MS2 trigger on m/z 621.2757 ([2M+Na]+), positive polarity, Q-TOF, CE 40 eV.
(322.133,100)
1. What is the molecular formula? C17H18FN3O
2. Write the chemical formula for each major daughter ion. 322.133 C17H18FN3NaO+
3. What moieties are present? urea, benzene ring, pyridine, aryl fluoride
4. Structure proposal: Cc1ccc2c(c1)CCN(C(=O)NCc1ncccc1F)C2
5. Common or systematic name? N-[(3-fluoropyridin-2-yl)methyl]-6-methyl-1,2,3,4-tetrahydroisoquinoline-2-carboxamide
